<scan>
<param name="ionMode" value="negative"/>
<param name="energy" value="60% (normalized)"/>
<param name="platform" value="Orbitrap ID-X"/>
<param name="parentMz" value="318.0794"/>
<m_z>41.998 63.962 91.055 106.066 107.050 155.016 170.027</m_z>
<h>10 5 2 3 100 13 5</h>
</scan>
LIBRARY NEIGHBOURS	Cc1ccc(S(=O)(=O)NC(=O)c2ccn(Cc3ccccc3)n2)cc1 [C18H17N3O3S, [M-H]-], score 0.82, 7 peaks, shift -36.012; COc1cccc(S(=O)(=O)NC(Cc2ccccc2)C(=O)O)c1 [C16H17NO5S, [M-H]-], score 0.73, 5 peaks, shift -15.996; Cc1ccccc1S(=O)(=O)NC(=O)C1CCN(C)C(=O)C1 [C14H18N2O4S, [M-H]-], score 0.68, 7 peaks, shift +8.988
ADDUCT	[M-H]-
CANDIDATE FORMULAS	C13H15F2NO6 (-0.2 ppm), C17H18FNS2 (+0.6 ppm), C8H21N3O6S2 (-1.6 ppm), C9H12ClF2N9 (-1.7 ppm), C16H17NO4S (-3.6 ppm); 31 CHNOPSFCl formulas within 5 ppm
FORMULA	C16H17NO4S
FRAGMENTS	170.027 C7H8NO2S-, 155.016 C7H7O2S-, 107.050 C7H7O-, 63.962 O2S-, 41.998 CNO-
SMILES	Cc1ccc(S(=O)(=O)NC(=O)COc2ccccc2C)cc1
